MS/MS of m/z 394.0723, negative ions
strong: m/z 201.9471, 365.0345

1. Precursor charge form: [M-H]-
2. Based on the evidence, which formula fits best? C18H19Cl2N3O3
3. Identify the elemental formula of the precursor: C18H18Cl2N3O3-
4. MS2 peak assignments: 365.0345 C16H13Cl2N3O3-, 201.9471 C7H2Cl2NO2-
5. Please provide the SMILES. O(CC)c1c(Cl)cc(NC(=O)c2cncc(N3CCOCC3)c2)cc1Cl
6. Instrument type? Bruker timsTOF Pro 2
7. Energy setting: 40 eV
8. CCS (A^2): 200.4
